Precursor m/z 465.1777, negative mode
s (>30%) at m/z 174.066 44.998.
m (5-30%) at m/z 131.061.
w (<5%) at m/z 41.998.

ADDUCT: [M+HCOO]-
FORMULA: C23H24N4O4
FRAGMENTS: 44.998 CHO2-; 41.998 CNO-
DIAGNOSTIC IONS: 41.998 = cyanate
SMILES: N(Cc1ccc2c(c1)OCO2)C(=O)C1CCN(c2nc(-c3ccccc3C)no2)CC1
NAME: N-[(2H-1,3-BENZODIOXOL-5-YL)METHYL]-1-[3-(2-METHYLPHENYL)-1,2,4-OXADIAZOL-5-YL]PIPERIDINE-4-CARBOXAMIDE
INSTRUMENT: Orbitrap ID-X
COLLISION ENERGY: NCE 60
